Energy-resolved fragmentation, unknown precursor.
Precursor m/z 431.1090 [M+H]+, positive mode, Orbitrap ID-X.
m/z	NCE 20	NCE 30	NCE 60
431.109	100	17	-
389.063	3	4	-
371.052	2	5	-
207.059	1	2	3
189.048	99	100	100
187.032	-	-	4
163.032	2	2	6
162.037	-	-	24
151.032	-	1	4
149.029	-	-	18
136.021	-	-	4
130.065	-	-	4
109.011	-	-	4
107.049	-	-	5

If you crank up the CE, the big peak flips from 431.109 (C21H23N2O4S2+) to 189.048 (C10H9N2S+).
1. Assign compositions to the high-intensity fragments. 189.048 C10H9N2S+; 162.037 C9H8NS+
2. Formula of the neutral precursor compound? C21H22N2O4S2
3. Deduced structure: CC(C)S(=O)(=O)c1ccc(CC(=O)OC2CN(c3nc4ccccc4s3)C2)cc1
